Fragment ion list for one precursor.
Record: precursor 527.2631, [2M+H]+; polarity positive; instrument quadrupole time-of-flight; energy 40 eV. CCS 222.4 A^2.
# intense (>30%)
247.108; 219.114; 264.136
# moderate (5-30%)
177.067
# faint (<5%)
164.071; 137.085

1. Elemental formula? C13H17N3O3
2. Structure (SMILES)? Oc1cc(C(=O)NC2(C(N)=O)CC2)cc(C(C)C)n1
